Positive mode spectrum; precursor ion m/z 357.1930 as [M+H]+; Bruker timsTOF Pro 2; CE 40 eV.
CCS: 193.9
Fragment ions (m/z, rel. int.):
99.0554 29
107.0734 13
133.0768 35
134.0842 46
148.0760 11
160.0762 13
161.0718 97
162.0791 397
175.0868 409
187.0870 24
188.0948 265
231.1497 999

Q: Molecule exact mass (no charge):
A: 356.1848
Q: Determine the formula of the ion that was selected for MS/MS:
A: C19H25N4O3+
Q: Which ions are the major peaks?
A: 231.1497 C14H19N2O+; 175.0868 C10H11N2O+; 162.0791 C9H10N2O+
Q: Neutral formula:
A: C19H24N4O3
Q: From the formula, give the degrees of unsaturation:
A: 10
Q: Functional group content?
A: amide; lactam; aniline nitrogen; benzene ring
Q: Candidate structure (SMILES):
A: CCCCC(Nc1ccc2c(c1)CCC(=O)N2)C(=O)Nc1cc(C)on1
Q: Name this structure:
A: N-(5-methyl-1,2-oxazol-3-yl)-2-[(2-oxo-1,2,3,4-tetrahydroquinolin-6-yl)amino]hexanamide
